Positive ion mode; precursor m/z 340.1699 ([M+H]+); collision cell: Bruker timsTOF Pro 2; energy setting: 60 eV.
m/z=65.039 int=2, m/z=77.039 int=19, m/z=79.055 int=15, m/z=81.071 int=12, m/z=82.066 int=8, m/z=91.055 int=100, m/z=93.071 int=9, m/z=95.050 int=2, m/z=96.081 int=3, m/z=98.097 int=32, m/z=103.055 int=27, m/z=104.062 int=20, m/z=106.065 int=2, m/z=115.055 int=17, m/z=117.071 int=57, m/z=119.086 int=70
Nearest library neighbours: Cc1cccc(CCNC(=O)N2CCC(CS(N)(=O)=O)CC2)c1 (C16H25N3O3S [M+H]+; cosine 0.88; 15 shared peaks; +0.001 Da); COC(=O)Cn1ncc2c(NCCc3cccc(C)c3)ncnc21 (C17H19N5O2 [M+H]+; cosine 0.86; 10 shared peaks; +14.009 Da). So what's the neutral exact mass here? 339.1617. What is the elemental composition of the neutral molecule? C16H25N3O3S. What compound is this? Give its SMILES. CCc1ccccc1CNC(=O)N1CCC(CS(N)(=O)=O)CC1.
